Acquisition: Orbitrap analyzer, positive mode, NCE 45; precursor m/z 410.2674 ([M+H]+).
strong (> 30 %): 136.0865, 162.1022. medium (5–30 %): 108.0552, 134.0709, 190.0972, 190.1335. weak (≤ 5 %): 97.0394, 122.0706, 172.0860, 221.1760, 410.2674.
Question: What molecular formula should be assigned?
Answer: C22H31N7O
Question: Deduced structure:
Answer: Cc1cc(N2CCC(N(C)C(=O)C3CCCN(c4ncccn4)C3)CC2)nc(C)n1
